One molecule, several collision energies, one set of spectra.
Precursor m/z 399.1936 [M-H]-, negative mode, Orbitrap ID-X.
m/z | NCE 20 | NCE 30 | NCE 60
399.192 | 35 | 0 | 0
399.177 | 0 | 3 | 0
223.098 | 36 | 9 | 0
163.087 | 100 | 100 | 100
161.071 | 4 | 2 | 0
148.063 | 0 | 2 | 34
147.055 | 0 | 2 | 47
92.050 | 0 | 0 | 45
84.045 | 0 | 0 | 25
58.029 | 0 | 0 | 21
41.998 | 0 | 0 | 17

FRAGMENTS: 223.098 C13H11N4-; 92.050 C6H6N-; 84.045 C4H6NO-; 58.029 C2H4NO-; 41.998 CNO-
FORMULA: C23H24N6O
SMILES: Cc1ccc(-c2nc3cnccn3c2NCCC(=O)NC(C)c2ccccn2)cc1
